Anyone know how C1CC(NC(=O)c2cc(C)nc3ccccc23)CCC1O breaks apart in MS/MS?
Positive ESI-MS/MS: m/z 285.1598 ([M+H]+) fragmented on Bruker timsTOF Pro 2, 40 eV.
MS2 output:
pico 142.066 intens. 4; pico 143.074 intens. 4; pico 144.081 intens. 31; pico 159.092 intens. 17; pico 160.076 intens. 7; pico 187.087 intens. 100; pico 285.161 intens. 16.
